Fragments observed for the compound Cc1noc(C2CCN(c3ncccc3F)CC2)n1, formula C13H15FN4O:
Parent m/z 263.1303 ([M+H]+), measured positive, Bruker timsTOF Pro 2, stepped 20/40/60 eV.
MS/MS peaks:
#MZ | Int. | ion
76.019 | 6 | C5H2N+
83.024 | 3 | C3H3N2O+
96.025 | 30 | C5H3FN+
98.060 | 5 | 
112.043 | 5 | C5H5FN2+
113.051 | 6 | C5H6FN2+
123.036 | 4 | C6H4FN2+
125.052 | 60 | C6H6FN2+
137.051 | 5 | C7H6FN2+
149.052 | 3 | C8H6FN2+
151.067 | 16 | C8H8FN2+
177.083 | 24 | C10H10FN2+
179.099 | 11 | C10H12FN2+
193.078 | 4 | 
207.094 | 7 | 
263.131 | 100 | C13H16FN4O+
CCS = 155.5
